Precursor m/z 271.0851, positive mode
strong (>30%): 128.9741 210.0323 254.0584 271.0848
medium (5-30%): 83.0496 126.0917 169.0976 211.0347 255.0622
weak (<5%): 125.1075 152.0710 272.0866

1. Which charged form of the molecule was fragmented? [M+H]+
2. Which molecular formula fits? C12H15ClN2O3
3. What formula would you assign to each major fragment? 254.0584 C12H13ClNO3+, 210.0323 C10H9ClNO2+, 169.0976 C8H13N2O2+, 128.9741 C5H2ClO2+, 126.0917 C7H12NO+, 83.0496 C5H7O+
4. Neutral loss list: H3N (ammonia) to 254.0584
5. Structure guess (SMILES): NC(=O)CC1CCN(C(=O)c2ccc(Cl)o2)CC1
6. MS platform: Bruker timsTOF Pro 2
7. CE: 20 eV
8. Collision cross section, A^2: 157.4
